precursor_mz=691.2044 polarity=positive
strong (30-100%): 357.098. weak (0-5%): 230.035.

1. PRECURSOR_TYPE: [2M+Na]+
2. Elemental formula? C15H15FN4O4
3. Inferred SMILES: O=C(O)CC1COCCN1C(=O)c1cnn(-c2ccc(F)cc2)n1
4. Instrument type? Bruker timsTOF Pro 2
5. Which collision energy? stepped 20/40/60 eV
6. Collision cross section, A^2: 247.4
